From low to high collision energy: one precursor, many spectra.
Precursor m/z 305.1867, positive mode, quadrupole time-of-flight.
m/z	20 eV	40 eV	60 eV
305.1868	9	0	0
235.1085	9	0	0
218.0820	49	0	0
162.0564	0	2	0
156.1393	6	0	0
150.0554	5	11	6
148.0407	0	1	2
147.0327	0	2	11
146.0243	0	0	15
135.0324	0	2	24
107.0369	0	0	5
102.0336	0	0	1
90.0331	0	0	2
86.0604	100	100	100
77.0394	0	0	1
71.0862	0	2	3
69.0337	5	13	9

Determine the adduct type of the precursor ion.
[M+H]+
Deduce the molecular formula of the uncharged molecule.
C17H24N2O3
State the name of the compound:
4-(4-cyano-2-methoxyphenoxy)-N-(2-methylbutan-2-yl)butanamide
What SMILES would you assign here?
CCC(C)(C)NC(=O)CCCOc1ccc(C#N)cc1OC
